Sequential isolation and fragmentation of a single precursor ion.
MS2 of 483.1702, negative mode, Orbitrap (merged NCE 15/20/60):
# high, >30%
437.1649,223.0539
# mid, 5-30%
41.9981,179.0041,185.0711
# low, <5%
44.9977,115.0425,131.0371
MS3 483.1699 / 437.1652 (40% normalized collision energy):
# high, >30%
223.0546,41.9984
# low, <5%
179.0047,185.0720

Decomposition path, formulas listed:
C24H27N4O5S-, minus CH2O2 gives C23H25N4O3S-
Adduct	[M+HCOO]-
Formula	C23H26N4O3S
Smiles	CCn1c(C(=O)NCCc2c[nH]c3ccccc23)cc2cc(S(=O)(=O)N(C)C)ccc21
Name	5-(DIMETHYLSULFAMOYL)-1-ETHYL-N-[2-(1H-INDOL-3-YL)ETHYL]-1H-INDOLE-2-CARBOXAMIDE
